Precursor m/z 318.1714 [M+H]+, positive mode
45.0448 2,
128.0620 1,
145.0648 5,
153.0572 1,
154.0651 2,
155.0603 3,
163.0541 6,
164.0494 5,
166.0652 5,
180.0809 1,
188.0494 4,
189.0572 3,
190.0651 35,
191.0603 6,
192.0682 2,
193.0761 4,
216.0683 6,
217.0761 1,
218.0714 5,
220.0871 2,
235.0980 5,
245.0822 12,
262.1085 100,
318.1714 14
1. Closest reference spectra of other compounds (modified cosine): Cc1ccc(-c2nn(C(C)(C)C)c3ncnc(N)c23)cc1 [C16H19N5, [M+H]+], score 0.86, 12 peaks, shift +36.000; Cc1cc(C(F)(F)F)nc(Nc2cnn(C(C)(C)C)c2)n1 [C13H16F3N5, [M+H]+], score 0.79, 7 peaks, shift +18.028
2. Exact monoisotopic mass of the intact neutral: 317.1640
3. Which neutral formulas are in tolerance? C19H19N5 (+0.2 ppm), C13H26F3NO2S (+1.5 ppm), C9H25FN5O4P (+4.1 ppm); 13 CHNOPSFCl formulas within 5 ppm
4. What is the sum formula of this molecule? C19H19N5
5. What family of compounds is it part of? Naphthalenes
6. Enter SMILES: CC(C)(C)n1nc(-c2cccc3ccccc23)c2c(N)ncnc21
7. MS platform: Orbitrap ID-X, MSn scans merged into one pseudo-MS2
8. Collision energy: stepped or merged NCE 20/30/40/60
